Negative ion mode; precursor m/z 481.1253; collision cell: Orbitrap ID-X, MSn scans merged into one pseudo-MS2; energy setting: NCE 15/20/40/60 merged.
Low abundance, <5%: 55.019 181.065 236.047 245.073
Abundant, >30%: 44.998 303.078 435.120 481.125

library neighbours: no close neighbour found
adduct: [M+HCOO]-
formula: C22H25ClO7
neutral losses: CH2O2 (formic acid from the adduct) to 435.120
smiles: c1c(C23OCC(CO)(O2)C(O)C(O)C3O)ccc(Cl)c1Cc1ccc(OCC)cc1
name: Ertugliflozin
